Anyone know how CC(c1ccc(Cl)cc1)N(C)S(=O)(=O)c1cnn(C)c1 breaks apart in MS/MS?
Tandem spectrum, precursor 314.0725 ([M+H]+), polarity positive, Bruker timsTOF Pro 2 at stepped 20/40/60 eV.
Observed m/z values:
[
81.0443 [6] C4H5N2+;
83.0604 [54] C4H7N2+;
93.9960 [26] CH4NO2S+;
103.0543 [6] C8H7+;
139.0326 [8];
145.0070 [10] C4H5N2O2S+;
176.0495 [100];
314.0734 [45] C13H17ClN3O2S+
]
CCS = 165.2
